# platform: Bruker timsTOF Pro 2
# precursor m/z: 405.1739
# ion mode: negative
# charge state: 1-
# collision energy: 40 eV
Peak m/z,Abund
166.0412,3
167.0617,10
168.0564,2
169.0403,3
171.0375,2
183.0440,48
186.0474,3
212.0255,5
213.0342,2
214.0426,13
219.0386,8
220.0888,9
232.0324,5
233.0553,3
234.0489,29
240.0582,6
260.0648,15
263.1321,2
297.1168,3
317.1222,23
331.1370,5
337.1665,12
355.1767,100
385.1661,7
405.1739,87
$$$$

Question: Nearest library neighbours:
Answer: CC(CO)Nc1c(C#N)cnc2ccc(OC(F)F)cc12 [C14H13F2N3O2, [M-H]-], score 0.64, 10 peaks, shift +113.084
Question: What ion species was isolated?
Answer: [M-H]-
Question: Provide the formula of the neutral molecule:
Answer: C20H24F2N4O3
Question: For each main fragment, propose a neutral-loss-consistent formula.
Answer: 355.1767 C19H23N4O3-, 317.1222 C16H15F2N4O-, 234.0489 C11H6F2N3O-
Question: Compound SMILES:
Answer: COCC(O)CN1CCC(Nc2c(C#N)cnc3ccc(OC(F)F)cc23)CC1
